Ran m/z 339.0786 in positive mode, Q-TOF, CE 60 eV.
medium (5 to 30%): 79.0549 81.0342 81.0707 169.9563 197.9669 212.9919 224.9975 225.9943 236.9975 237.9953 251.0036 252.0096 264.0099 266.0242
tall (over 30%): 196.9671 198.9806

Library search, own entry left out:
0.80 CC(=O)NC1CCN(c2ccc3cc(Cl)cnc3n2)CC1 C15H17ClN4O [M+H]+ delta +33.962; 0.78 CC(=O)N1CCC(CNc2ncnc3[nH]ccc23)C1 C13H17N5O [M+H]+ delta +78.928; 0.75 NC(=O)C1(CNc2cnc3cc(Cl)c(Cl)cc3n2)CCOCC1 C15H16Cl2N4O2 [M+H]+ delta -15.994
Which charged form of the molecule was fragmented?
[M+H]+
So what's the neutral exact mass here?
338.0701
Candidate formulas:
C13H15ClN6OS (-1.0 ppm), C15H16Cl2N4O (+3.6 ppm), C9H21Cl2FN4O2S (-9.8 ppm); 112 CHNOPSFCl formulas within 10 ppm
Q: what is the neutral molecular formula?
C15H16Cl2N4O
What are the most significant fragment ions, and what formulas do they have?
264.0099 C12H8Cl2N3+; 252.0096 C11H8Cl2N3+; 225.9943 C9H6Cl2N3+; 196.9671 C8H3Cl2N2+; 79.0549 C6H7+
Assign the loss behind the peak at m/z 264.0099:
C3H9NO
Output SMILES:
NC(=O)CC1CCCN(c2cnc3cc(Cl)c(Cl)cc3n2)C1
